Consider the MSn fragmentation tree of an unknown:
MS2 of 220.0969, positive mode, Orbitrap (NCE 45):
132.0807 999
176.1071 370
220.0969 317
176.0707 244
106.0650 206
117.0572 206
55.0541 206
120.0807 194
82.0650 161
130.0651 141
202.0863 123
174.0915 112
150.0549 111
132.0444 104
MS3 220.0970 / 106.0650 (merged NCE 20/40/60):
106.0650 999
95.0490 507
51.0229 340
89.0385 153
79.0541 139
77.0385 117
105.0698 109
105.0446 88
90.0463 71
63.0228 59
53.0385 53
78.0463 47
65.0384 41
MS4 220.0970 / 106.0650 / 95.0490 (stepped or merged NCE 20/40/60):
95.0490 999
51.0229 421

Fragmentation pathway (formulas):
C12H14NO3+, minus C5H6O3 gives C7H8N+
State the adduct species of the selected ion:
[M+H]+
Write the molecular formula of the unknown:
C12H13NO3
Proposed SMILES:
O=C(O)c1ccc(N2CCCCC2=O)cc1
